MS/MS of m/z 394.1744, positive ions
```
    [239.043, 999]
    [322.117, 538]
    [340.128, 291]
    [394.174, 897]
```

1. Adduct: [M+H]+
2. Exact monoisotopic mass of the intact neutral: 393.1664
3. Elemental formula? C20H22F3N3O2
4. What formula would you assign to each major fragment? 340.128 C16H17F3N3O2+; 322.117 C16H15F3N3O+; 239.043 C11H6F3N2O+
5. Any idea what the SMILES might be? C1CC(OC2CCN(C(=O)c3ccc(-n4ccc(C(F)(F)F)n4)cc3)CC2)C1
6. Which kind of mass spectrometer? Bruker timsTOF Pro 2
7. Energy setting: 20 eV
8. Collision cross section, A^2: 202.4
